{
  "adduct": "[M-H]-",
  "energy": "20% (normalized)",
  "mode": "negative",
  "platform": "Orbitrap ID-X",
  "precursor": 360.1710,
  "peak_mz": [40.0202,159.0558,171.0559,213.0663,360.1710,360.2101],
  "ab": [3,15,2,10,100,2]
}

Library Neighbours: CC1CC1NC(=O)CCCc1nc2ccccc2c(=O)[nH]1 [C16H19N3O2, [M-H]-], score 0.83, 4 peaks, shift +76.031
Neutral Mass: 361.1790
Formula: C22H23N3O2
Fragments: 213.0663 C12H9N2O2-; 159.0558 C9H7N2O-
Smiles: CC1CN(C(=O)CCCc2nc3ccccc3c(=O)[nH]2)Cc2ccccc21
